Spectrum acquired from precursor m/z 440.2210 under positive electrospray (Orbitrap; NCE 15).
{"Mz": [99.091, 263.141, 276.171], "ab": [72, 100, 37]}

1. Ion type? [M+H]+
2. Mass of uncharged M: 439.2132
3. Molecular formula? C22H26FN7O2
4. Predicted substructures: methoxy, tertiary amine, urea, benzene ring, piperazine, aryl fluoride
5. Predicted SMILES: COc1ccc(CCNC(=O)N2CCN(Cc3nnnn3-c3cccc(F)c3)CC2)cc1
